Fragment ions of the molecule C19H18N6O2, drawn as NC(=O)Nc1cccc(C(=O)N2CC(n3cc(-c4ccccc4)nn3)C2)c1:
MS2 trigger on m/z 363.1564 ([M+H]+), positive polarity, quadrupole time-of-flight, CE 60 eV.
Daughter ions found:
TALL [over 30%]:
118.029 [C7H4NO+]; 146.024 [C8H4NO2+]
MEDIUM [5 to 30%]:
90.034 [C6H4N+]; 92.050 [C6H6N+]; 108.045; 135.056 [C7H7N2O+]; 163.051 [C8H7N2O2+]
SHORT [up to 5%]:
65.040; 120.045 [C7H6NO+]
CCS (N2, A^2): 181.7
